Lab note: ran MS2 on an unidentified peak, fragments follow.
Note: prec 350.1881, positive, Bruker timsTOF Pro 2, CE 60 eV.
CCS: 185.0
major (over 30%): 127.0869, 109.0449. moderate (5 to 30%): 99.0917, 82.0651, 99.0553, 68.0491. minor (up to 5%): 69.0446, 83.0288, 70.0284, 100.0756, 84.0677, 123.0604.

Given [M+H]+, one obtains M = 350.1881 - 1.0073 = 349.1808 Da.
Elemental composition C18H24FN3O3 (+1.9 ppm, RDBE 8), picked from 39 formulas within 10 ppm.
Going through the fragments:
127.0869 C6H11N2O+, loss of C12H14FNO2
109.0449 C7H6F+, loss of C11H19N3O3; fluorobenzyl
99.0917 C5H11N2+, loss of C13H14FNO3
99.0553 C4H7N2O+, loss of C14H18FNO2
82.0651 C5H8N+, loss of C13H17FN2O3
69.0446 C3H5N2+, loss of C15H20FNO3
68.0491 C4H6N+, loss of C14H19FN2O3
Spectrum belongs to 2-(4-ethyl-2,3-dioxopiperazin-1-yl)-N-[2-(2-fluorophenyl)-2-methylpropyl]acetamide (C18H24FN3O3); structure given as CCN1CCN(CC(=O)NCC(C)(C)c2ccccc2F)C(=O)C1=O.
